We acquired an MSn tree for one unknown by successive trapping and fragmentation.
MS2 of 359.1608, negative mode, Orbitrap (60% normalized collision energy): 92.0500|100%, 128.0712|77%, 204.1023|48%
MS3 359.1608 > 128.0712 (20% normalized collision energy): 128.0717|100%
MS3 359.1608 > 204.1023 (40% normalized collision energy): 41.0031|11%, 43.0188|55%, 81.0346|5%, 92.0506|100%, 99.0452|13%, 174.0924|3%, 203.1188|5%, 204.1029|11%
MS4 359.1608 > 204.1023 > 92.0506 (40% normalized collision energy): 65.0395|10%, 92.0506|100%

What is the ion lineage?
C19H23N2O5- -(C13H13NO3)-> C6H10NO2-
C19H23N2O5- -(C7H9NO3)-> C12H14NO2- -(C6H8O2)-> C6H6N-
Adduct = [M-H]-
Formula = C19H24N2O5
Smiles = O=C(O)C1CCN(C(=O)c2ccc(NC(=O)C3CCCOC3)cc2)CC1
